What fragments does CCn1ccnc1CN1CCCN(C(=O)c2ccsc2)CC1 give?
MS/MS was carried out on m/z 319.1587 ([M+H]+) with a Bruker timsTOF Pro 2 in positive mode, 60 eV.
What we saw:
- Small: 136.022,137.007,152.017,168.048
- Medium: 82.996,180.049
- Large: 81.046,109.077,110.991
Ion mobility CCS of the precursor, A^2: 173.0
